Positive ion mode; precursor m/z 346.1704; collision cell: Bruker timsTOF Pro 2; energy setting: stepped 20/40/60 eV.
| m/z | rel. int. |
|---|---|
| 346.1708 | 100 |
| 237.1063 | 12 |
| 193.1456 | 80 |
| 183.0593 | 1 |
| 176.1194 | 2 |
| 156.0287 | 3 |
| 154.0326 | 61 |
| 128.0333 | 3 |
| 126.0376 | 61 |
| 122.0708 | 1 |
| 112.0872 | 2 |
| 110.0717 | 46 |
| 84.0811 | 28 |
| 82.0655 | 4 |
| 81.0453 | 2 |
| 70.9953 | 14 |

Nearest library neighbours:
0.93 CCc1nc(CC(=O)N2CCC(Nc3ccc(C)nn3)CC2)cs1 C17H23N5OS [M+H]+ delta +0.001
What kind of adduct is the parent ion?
[M+H]+
What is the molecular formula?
C17H23N5OS
What's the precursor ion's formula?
C17H24N5OS+
Q: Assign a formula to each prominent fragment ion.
193.1456 C10H17N4+; 154.0326 C7H8NOS+; 126.0376 C6H8NS+
Q: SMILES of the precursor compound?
CCc1nc(CC(=O)N2CCC(N(C)c3cccnn3)CC2)cs1
